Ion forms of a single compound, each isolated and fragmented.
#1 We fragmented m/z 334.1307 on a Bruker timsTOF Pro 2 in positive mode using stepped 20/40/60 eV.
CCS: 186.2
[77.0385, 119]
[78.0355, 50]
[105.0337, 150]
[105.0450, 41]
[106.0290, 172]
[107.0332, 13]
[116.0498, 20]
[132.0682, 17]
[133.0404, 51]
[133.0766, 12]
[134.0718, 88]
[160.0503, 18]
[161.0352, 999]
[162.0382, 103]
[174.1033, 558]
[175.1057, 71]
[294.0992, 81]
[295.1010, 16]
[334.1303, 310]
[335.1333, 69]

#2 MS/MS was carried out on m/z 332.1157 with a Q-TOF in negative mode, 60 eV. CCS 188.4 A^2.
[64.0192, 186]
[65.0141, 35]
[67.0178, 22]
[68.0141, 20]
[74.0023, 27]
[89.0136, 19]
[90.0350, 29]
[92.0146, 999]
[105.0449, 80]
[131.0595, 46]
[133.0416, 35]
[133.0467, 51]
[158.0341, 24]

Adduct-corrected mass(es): 333.1234 from 334.1307 as [M+H]+, 333.1230 from 332.1157 as [M-H]-.
Formula: C18H15N5O2
Fragments: from the [M+H]+ precursor, 174.1033 C10H12N3+, 161.0352 C8H5N2O2+, 134.0718 C7H8N3+, 105.0337 C7H5O+, 77.0385 C6H5+
Smiles: Cc1ccn(-c2cccc(NC(=O)c3cc(-c4ccco4)[nH]n3)c2)n1
